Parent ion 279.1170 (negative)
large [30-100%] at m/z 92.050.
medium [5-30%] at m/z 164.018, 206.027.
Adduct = [M-H]-
Neutral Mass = 280.1245
Formula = C14H20N2O2S
Fragments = 206.027 C10H8NO2S-; 164.018 C8H6NOS-; 92.050 C6H6N-
Smiles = C(=O)(CSCC(=O)Nc1ccccc1)N(CC)CC
Instrument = Bruker timsTOF Pro 2
Collision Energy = 20/40/60 eV combined
Ccs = 165.7
